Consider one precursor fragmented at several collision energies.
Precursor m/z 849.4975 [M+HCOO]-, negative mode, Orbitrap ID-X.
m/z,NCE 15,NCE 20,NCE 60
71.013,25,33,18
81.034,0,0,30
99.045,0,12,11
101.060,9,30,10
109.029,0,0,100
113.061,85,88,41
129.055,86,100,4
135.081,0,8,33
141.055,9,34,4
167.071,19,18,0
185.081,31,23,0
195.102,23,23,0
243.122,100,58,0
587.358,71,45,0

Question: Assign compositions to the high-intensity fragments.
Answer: 587.358 C34H51O8-; 195.102 C11H15O3-; 185.081 C9H13O4-; 167.071 C9H11O3-; 141.055 C7H9O3-; 135.081 C9H11O-; 129.055 C6H9O3-; 113.061 C6H9O2-
Question: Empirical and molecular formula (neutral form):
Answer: C45H72O12
Question: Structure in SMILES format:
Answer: CCC1C=CC=CCC(C)C(O)C(C)(O)C(=O)C(C)C(O)C(C)C(=O)C(C)C(O)C(C)C=CC(=O)OC2C(C)C(CC1)OC1(OC(CC(C)O)C(C)CC1=O)C2C
Question: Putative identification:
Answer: Oligomycin B
Question: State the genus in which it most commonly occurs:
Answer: Streptomyces
